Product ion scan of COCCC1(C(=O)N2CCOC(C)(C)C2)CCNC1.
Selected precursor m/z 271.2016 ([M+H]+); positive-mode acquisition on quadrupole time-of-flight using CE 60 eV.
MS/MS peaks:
68.0505 : 5 <C4H6N+> / 77.0393 : 23 <C6H5+> / 79.0552 : 20 <C6H7+> / 80.0506 : 40 <C5H6N+> / 81.0579 : 35 <C5H7N+> / 94.0659 : 21 <C6H8N+> / 96.0815 : 100 <C6H10N+>
Ion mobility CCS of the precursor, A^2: 164.7
